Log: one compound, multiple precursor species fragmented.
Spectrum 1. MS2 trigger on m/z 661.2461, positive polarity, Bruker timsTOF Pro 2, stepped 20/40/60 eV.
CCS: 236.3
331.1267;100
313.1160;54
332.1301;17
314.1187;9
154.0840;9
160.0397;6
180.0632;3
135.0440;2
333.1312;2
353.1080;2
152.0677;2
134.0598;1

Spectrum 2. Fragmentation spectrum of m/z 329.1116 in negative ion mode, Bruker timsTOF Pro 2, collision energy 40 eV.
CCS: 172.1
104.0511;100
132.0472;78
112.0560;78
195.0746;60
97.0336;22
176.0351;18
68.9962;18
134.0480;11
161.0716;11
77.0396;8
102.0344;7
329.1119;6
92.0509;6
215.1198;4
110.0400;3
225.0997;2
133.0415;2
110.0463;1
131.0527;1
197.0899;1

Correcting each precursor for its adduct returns 330.1194 from 661.2461 as [2M+H]+; 330.1189 from 329.1116 as [M-H]-.
Q: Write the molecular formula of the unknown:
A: C15H17F3N2O3
Q: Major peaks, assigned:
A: from the [M-H]- precursor, 195.0746 C7H10F3N2O-, 176.0351 C9H6NO3-, 112.0560 C6H7FN-, 104.0511 C7H6N-, 68.9962 CF3-
Q: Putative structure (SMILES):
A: CC1(C(F)(F)F)CCN(C(=O)NCc2cccc(C(=O)O)c2)C1
